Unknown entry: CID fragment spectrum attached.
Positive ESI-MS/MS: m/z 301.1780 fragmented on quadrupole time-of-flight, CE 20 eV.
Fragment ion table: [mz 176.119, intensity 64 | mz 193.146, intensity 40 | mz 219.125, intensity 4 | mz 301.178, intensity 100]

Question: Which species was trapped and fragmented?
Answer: [M+H]+
Question: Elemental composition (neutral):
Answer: C15H20N6O
Question: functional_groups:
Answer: amide; pyrrolidine; pyrazole
Question: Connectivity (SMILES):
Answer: Cc1[nH]ncc1C(=O)N1CCCC1c1ccc(N(C)C)nn1
